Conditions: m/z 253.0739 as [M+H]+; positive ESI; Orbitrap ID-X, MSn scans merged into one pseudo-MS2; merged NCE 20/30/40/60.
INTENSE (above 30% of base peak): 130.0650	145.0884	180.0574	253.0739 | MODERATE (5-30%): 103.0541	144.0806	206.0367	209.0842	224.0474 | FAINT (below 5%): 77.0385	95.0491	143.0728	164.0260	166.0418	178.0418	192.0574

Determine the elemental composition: C12H13ClN2O2
Molecular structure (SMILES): c1(Cl)ccc2c(c1)C1(CCNCC1)OC(=O)N2
